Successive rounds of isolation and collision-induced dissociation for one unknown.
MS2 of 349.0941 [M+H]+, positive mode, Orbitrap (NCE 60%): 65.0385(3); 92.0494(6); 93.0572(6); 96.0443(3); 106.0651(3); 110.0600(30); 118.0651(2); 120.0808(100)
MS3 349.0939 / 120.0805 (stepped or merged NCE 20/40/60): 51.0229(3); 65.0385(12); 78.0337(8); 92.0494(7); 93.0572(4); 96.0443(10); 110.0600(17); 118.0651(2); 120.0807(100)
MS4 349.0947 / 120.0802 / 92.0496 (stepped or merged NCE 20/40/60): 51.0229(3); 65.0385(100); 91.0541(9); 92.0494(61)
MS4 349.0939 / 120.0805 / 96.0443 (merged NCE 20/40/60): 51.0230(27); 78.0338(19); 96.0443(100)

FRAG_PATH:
C13H16F3N4O2S+, minus C5H6F3N3O2S gives C8H10N+, minus C2H4 gives C6H6N+
1. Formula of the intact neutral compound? C13H15F3N4O2S
2. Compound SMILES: Cn1nc(C(F)(F)F)cc1S(=O)(=O)NCCCc1ccccn1
